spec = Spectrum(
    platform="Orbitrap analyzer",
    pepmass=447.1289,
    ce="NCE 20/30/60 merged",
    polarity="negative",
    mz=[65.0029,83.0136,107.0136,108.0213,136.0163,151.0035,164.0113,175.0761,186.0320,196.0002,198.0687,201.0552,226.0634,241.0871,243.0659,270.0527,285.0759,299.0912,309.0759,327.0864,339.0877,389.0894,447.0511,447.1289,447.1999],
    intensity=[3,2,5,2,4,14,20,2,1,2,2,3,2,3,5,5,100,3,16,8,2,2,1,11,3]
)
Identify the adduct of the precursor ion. [M-H]-
What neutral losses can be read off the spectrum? C6H10O5 (an anhydrohexose) to 285.0759
Write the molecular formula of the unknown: C22H24O10
Annotated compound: Isosakuranin
Resolved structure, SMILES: COc1ccc(C2CC(=O)c3c(O)cc(OC4OC(CO)C(O)C(O)C4O)cc3O2)cc1
Taxa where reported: Prunus verecunda, Prunus leveilleana and others
